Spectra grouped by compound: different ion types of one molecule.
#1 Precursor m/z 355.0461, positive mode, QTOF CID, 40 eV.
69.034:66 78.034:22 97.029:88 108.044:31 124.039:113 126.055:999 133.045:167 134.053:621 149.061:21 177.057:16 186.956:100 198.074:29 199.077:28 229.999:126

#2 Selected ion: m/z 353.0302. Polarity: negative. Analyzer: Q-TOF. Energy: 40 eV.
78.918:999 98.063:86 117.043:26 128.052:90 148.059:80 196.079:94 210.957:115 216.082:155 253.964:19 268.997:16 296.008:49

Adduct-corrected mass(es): 354.0388 from 355.0461 as [M+H]+; 354.0375 from 353.0302 as [M-H]-.
{"formula": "C15H16BrFN2O2", "fragments": "from the [M+H]+ precursor, 229.999 C9H10BrFN+; 134.053 C9H7F+; 133.045 C9H6F+; 126.055 C6H8NO2+; 124.039 C6H6NO2+", "smiles": "O=C(NC)C1(C(=O)NC2CC2c2ccc(Br)c(F)c2)CC1"}
